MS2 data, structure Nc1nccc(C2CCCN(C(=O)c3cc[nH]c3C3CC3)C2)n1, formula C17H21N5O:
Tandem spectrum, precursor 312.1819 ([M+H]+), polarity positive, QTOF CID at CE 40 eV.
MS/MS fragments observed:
strong (>30%): 106.066 [C7H8N+] 134.060 [C8H8NO+]
medium (5-30%): 77.039 [C6H5+] 79.055 136.087 [C7H10N3+] 150.103 [C8H12N3+] 179.130 [C9H15N4+]
weak (<5%): 122.072 [C6H8N3+]
CCS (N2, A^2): 170.4
